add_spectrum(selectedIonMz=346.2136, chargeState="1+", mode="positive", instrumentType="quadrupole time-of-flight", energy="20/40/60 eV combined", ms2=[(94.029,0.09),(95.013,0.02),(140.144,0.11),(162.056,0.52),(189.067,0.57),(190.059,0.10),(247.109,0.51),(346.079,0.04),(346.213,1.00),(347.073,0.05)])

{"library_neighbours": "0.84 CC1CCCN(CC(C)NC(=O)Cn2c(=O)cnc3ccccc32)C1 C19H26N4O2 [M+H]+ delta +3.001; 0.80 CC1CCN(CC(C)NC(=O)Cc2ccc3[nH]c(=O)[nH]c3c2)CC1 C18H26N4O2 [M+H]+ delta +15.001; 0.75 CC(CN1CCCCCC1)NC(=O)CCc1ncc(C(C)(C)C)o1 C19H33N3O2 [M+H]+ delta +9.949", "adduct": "[M+H]+", "formula": "C19H27N3O3", "fragments": "247.109 C13H15N2O3+; 189.067 C10H9N2O2+; 162.056 C9H8NO2+", "smiles": "Cc1oc(-c2ccco2)nc1CC(=O)NC(C)CN1CCC(C)CC1"}
